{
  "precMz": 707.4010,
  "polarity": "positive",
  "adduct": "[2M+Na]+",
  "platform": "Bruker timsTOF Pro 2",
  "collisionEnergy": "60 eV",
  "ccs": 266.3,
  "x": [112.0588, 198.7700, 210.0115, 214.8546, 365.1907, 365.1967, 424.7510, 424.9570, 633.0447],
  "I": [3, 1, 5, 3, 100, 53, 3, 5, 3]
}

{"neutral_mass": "342.2056", "formula": "C19H26N4O2"}
